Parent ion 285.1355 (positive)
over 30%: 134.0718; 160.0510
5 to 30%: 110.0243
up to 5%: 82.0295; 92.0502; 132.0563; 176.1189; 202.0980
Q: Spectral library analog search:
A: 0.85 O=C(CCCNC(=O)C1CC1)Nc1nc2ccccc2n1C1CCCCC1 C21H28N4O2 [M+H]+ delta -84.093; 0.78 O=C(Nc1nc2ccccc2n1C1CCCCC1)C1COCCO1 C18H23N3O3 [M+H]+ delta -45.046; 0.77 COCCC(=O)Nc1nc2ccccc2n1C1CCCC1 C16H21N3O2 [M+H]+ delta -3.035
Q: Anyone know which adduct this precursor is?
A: [M+H]+
Q: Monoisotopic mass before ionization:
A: 284.1273
Q: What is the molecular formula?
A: C15H16N4O2
Q: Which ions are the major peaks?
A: 176.1189 C10H14N3+; 160.0510 C8H6N3O+; 134.0718 C7H8N3+; 110.0243 C5H4NO2+; 82.0295 C4H4NO+
Q: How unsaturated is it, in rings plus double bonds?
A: 10
Q: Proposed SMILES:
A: CC(C)n1c(NC(=O)Cc2ccon2)nc2ccccc21
Q: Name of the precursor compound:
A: 2-(1,2-oxazol-3-yl)-N-[1-(propan-2-yl)-1H-1,3-benzodiazol-2-yl]acetamide
Q: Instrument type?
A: Bruker timsTOF Pro 2
Q: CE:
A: 40 eV
Q: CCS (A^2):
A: 163.0
